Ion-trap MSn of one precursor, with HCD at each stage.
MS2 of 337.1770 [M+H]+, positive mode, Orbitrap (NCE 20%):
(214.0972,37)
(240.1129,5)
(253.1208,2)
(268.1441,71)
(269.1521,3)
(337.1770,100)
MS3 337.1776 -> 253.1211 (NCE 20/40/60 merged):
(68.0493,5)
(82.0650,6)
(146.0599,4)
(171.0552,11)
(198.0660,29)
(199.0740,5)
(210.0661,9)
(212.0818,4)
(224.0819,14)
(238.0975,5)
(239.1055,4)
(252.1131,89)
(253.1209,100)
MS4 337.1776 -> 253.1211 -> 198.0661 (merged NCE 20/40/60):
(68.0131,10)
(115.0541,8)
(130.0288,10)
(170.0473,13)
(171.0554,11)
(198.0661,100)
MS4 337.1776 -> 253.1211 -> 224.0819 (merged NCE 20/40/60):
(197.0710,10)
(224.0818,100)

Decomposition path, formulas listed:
C18H21N6O+ -(C3H6N3)-> C15H15N3O+ -(C4H7)-> C11H8N3O+
C18H21N6O+ -(C3H6N3)-> C15H15N3O+ -(C2H5)-> C13H10N3O+
{"formula": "C18H20N6O", "name": "3-(2-methoxyphenyl)-6-[4-(1H-1,2,3-triazol-1-yl)piperidin-1-yl]pyridazine", "smiles": "c1ccc(-c2ccc(N3CCC(n4ccnn4)CC3)nn2)c(OC)c1"}
